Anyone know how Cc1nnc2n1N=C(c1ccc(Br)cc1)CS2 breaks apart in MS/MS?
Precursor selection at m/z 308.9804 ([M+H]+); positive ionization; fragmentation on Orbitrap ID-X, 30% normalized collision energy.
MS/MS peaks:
42.0339/2[C2H4N+]  69.0446/6  99.0011/3[C3H3N2S+]  116.0277/11[C3H6N3S+]  128.0276/100[C4H6N3S+]  181.9601/3[C7H5BrN+]  225.9323/2[C8H5BrNS+]  230.0623/5[C11H10N4S+]  308.9806/14[C11H10BrN4S+]
